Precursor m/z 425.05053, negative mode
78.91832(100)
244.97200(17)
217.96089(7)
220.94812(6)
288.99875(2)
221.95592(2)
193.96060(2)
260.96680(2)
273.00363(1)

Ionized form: [M-H]-. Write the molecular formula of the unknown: C21H19BrN2O3. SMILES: O=C(c1c[nH]c2ccc(Br)cc12)C1CCCN1C(=O)OCc1ccccc1. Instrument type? Orbitrap ID-X. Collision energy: NCE 60%.
